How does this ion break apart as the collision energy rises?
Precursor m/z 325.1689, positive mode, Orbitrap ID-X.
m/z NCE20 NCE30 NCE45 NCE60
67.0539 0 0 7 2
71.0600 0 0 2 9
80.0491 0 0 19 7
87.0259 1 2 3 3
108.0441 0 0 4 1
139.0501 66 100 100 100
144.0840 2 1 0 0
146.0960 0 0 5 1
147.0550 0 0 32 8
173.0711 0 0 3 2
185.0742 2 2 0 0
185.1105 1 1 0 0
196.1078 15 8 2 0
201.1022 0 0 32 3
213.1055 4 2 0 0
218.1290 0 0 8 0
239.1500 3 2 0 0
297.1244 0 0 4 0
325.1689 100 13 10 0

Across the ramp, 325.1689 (C15H25N4O2S+) is the base peak at the low end and 139.0501 (C6H7N2O2+) at the high end.
Adduct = [M+H]+
Formula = C15H24N4O2S
Smiles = COc1nn(C)cc1C(=O)N1CCCN(C2CCSC2)CC1
